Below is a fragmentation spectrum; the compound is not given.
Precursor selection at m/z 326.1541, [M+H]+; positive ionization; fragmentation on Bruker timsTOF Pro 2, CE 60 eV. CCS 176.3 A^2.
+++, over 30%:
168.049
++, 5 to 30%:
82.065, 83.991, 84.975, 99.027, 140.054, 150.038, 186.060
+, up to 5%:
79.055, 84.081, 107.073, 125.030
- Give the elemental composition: C15H23N3O3S
- Structure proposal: c1(C(=O)N2CCC(C)(NCC(=O)O)C2)csc(CC(C)C)n1
